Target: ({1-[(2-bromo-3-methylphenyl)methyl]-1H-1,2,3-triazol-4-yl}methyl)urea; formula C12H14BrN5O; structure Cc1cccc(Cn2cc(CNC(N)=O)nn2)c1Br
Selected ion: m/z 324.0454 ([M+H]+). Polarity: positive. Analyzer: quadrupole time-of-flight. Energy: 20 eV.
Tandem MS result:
(142.066 0.04)
(156.081 0.02)
(157.089 1.00)
(182.981 0.34)
(236.008 0.78)
(264.014 0.12)
(281.040 0.70)
(307.021 0.03)
(324.047 0.03)
Collision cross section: 164.3
